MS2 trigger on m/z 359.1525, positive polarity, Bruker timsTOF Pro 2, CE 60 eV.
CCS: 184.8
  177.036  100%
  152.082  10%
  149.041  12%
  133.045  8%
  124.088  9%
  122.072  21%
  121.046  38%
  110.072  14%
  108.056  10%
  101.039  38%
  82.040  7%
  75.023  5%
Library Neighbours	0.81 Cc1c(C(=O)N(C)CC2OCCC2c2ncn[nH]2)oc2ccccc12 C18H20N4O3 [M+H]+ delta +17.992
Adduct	[M+H]+
Neutral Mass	358.1441
Formula	C18H19FN4O3
Rdbe	11
Smiles	Cc1c(C(=O)N(C)CC2OCCC2c2ncn[nH]2)oc2c(F)cccc12
